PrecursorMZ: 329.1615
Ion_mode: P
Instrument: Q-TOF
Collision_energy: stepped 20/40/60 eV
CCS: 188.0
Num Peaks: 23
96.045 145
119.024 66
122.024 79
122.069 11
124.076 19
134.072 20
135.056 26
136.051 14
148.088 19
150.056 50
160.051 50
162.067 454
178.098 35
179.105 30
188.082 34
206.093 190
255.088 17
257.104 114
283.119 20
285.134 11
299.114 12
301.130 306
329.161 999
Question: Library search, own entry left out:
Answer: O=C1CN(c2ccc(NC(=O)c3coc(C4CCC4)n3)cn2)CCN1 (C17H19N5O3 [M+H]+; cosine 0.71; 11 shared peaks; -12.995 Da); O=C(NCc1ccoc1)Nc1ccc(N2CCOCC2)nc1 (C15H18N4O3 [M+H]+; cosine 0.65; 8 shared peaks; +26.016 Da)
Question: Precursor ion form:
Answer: [M+H]+
Question: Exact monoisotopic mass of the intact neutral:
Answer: 328.1535
Question: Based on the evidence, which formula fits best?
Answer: C17H20N4O3
Question: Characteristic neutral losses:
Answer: C2H4 (ethylene) to 301.130
Question: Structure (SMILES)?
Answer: O=C(Nc1ccc(N2CCOCC2)nc1)c1coc(C2CCC2)n1
